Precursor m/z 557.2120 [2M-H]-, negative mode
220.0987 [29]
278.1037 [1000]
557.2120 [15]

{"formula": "C14H17NO5", "fragments": "278.1037 C14H16NO5-", "smiles": "C(=O)(NC1(C)CCOC1)c1cccc(OCC(=O)O)c1", "instrument": "Bruker timsTOF Pro 2", "collision_energy": "20 eV", "ccs": "218.4"}
